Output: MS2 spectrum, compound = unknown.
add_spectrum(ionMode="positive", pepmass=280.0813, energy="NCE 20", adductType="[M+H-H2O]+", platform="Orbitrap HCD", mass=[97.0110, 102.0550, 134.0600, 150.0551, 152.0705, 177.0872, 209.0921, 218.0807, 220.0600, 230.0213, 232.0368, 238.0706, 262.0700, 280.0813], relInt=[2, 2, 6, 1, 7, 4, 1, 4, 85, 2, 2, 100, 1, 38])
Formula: C12H16BNO5S
Smiles: O=C(O)CC1CCC(NC(=O)Cc2cccs2)B(O)O1
Name: Vaborbactam
